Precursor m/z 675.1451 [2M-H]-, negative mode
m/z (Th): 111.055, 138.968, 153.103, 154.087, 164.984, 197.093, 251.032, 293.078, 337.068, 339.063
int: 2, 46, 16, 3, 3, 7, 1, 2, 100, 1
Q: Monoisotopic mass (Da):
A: 338.0759
Q: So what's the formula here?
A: C15H18N2O3S2
Q: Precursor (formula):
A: C30H35N4O6S4-
Q: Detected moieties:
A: carboxylic acid; amide; tertiary amine; piperazine; thiophene
Q: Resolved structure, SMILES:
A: O=C(O)CCCN1CCN(C(=O)c2cc3sccc3s2)CC1
Q: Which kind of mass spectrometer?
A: Bruker timsTOF Pro 2
Q: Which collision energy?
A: 60 eV
Q: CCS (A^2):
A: 248.6
